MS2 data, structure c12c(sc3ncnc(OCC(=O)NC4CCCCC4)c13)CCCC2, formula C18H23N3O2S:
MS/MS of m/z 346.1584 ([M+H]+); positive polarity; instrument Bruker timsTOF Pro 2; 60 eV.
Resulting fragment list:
MID (5-30%): 219.059 [C11H11N2OS+],191.050,179.029 [C8H7N2OS+],91.054,118.066,135.027,152.017,162.038,125.043,81.070 [C6H9+],149.017 [C7H5N2S+],119.072,209.057,190.032 [C10H8NOS+],83.085 [C6H11+]. HIGH (30-100%): 207.059 [C10H11N2OS+],189.049 [C10H9N2S+],180.048.
CCS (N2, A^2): 191.3
